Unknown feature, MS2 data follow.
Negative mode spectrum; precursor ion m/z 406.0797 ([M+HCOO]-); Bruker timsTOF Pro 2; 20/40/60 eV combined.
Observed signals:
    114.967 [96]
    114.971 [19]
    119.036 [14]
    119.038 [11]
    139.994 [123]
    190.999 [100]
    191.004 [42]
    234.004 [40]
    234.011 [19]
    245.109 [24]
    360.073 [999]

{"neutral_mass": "361.0796", "precursor_ion": "C16H18F2NO7S-", "fragments": "360.073 C15H16F2NO5S-, 139.994 C6H4O2S-, 114.967 CHF2O2S-", "neutral_losses": "CH2O2 (formic acid from the adduct) to 360.073", "formula": "C15H17F2NO5S", "groups": "ester, amide, sulfone, methoxy, benzene ring", "name": "methyl 2-(4-difluoromethanesulfonylbenzamido)cyclopentane-1-carboxylate", "smiles": "N(C(=O)c1ccc(S(=O)(=O)C(F)F)cc1)C1CCCC1C(=O)OC"}
